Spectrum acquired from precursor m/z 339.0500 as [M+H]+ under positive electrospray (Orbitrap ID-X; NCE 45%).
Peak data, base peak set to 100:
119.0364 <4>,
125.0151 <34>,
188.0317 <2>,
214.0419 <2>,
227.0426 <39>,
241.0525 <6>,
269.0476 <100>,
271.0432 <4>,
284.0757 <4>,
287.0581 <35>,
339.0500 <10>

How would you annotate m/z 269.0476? C15H10ClN2O+
Key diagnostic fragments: 125.0151 = chlorobenzyl
MolecularFormula: C16H10ClF3N2O
RDBE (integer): 11
Enter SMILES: c1(Cc2ccc(Cl)cc2)nc(C(=O)C(F)(F)F)c2ccccn12
What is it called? 1-[3-(4-chlorobenzyl)imidazo[1,5-a]pyridin-1-yl]-2,2,2-trifluoroethanone
